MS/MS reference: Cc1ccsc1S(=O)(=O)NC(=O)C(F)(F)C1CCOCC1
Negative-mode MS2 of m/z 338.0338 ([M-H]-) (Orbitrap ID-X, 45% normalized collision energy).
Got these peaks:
intense [> 30 %]: 41.9979 [CNO-], 97.0109, 102.9479, 175.9835, 338.0330 [C12H14F2NO4S2-] | moderate [5–30 %]: 113.0059, 128.0509, 138.0009, 158.0614, 160.9726, 178.0675
